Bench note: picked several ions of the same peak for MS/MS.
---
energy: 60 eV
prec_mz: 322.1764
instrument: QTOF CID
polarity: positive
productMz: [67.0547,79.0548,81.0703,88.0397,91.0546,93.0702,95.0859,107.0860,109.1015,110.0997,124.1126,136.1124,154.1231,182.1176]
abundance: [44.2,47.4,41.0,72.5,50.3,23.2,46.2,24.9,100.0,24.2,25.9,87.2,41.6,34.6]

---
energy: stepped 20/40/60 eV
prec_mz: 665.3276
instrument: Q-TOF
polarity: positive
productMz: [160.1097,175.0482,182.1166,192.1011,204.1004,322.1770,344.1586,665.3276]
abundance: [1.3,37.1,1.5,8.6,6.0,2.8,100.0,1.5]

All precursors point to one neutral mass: 321.1691 from 322.1764 as [M+H]+; 321.1692 from 665.3276 as [2M+Na]+.
Q: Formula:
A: C16H23N3O4
Q: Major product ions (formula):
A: from the [M+H]+ precursor, 136.1124 C9H14N+; 109.1015 C8H13+; 91.0546 C7H7+; 88.0397 C3H6NO2+; 79.0548 C6H7+
Q: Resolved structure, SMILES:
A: Cc1cc(NC(=O)CCN2C(C(=O)O)CC3CCCCC32)no1
